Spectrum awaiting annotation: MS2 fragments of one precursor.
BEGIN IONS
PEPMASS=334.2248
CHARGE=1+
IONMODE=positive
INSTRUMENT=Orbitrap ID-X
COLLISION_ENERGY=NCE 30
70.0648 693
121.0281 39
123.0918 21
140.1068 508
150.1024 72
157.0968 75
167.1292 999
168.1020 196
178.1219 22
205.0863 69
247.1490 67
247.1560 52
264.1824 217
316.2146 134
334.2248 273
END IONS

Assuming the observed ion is [M+H]+, M is 334.2248 - 1.0073 = 333.2175 Da.
Even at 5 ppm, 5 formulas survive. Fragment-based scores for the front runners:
C14H28FN5O3 -0.3 ppm, 61%
C15H32N3O3P -1.8 ppm, 7%
C17H27N5O2 +3.1 ppm, 74%
C17H35NOS2 +4.6 ppm, 13%
Scoring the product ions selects C17H27N5O2 (mass error +3.1 ppm, RDBE 7).
Explaining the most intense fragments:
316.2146 C17H26N5O+, loss of water (H2O)
264.1824 C13H22N5O+, loss of C4H6O
247.1560 C13H19N4O+, loss of C4H9NO
168.1020 C9H14NO2+, loss of C8H14N4
167.1292 C8H15N4+, loss of C9H13NO2
70.0648 C4H8N+, loss of C13H20N4O2; pyrrolinium (proline/pyrrolidine immonium)
Structural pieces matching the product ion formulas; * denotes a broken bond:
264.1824 *N1CCCC1C(=O)NCc1nnc2n1CCCCC2
247.1560 *CCCC(*)C(=O)NCc1nnc2n1CCCCC2
168.1020 *C(=O)C1CCCN1C(=O)CCC
167.1292 *NCc1nnc2n1CCCCC2
The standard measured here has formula C17H27N5O2 and structure C1CCCCn2c1nnc2CNC(=O)C1CCCN1C(=O)CCC.
